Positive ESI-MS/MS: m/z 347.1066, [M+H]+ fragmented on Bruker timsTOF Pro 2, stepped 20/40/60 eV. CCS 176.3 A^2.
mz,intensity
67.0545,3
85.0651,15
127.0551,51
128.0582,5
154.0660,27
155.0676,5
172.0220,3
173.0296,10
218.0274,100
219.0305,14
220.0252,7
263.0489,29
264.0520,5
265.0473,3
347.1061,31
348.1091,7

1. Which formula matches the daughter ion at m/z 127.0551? C10H7+
2. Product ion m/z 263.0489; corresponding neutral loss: C5H8O
3. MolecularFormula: C17H18N2O4S
4. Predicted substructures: amide, aniline nitrogen, sulfonamide, benzene ring
5. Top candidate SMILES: O=C(CN1c2cccc3cccc(c23)S1(=O)=O)NC1CCOCC1
